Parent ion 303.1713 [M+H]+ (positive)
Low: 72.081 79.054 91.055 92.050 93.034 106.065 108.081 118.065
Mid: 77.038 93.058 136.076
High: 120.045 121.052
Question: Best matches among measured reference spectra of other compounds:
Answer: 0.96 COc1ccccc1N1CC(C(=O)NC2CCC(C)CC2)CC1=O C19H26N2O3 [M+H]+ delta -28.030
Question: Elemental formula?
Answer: C17H22N2O3
Question: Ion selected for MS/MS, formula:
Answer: C17H23N2O3+
Question: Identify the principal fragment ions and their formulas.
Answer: 136.076 C8H10NO+, 121.052 C7H7NO+, 120.045 C7H6NO+, 93.058 C6H7N+, 77.038 C6H5+
Question: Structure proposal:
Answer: COc1ccccc1N1CC(C(=O)N(C)C2CC2)CCC1=O
Question: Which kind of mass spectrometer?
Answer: Bruker timsTOF Pro 2
Question: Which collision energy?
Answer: 60 eV
Question: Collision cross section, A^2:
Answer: 170.3
